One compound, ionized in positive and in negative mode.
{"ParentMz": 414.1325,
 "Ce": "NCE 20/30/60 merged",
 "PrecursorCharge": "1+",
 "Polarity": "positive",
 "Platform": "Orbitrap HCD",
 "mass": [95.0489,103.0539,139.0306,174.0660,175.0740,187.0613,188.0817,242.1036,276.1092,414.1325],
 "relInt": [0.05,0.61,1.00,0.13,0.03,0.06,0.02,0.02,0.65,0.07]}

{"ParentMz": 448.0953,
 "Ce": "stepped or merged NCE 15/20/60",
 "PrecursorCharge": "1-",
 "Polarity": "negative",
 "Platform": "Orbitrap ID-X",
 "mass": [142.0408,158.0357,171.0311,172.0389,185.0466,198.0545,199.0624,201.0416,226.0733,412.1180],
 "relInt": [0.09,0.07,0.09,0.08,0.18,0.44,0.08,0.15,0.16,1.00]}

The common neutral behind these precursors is 413.1252 from 414.1325 as [M+H]+; 413.1259 from 448.0953 as [M+Cl]-.
Formula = C20H20ClN5O3
Fragments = from the [M+H]+ precursor, 276.1092 C12H14N5O3+; 187.0613 C9H7N4O+; 174.0660 C9H8N3O+; 139.0306 C8H8Cl+; 103.0539 C8H7+
Smiles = CC(c1ccccc1Cl)N1CCN(c2cc3nc[nH]c(=O)c3cc2[N+](=O)[O-])CC1
